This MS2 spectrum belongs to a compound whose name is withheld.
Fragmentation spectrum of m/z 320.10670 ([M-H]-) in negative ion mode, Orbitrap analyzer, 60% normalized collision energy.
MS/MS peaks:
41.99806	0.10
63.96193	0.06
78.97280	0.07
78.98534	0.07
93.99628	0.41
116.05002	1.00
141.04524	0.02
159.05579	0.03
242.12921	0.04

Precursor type [M-H]-; M(neutral) = 320.10670 + 1.0073 = 321.1140 Da.
5 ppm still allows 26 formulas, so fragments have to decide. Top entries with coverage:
C9H20N7O2PS +0.9 ppm, 97%
C15H19N3O3S -2.3 ppm, 100%
C13H13F2N7O -3.1 ppm, 64%
C7H21ClFN7O2S -3.2 ppm, 99%
C7H18ClF2N7O3 +3.8 ppm, 65%
Fragment-based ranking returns C15H19N3O3S; error = -2.3 ppm, RDBE = 8.
Working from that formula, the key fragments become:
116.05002 C8H6N-, loss of C7H12N2O3S
93.99628 CH4NO2S-, loss of C14H14N2O
78.98534 CH3O2S-, loss of C14H15N3O
78.97280 HNO2S-, loss of C15H17N2O
41.99806 CNO-, loss of C14H18N2O2S; cyanate
Suggested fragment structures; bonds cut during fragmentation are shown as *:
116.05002 *c1cc2ccccc2[nH]1
93.99628 *N(*)S(C)(=O)=O
78.98534 *S(C)(=O)=O
Identified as CS(=O)(=O)N1CCCC(NC(=O)c2cc3ccccc3[nH]2)C1 (molecular formula C15H19N3O3S).
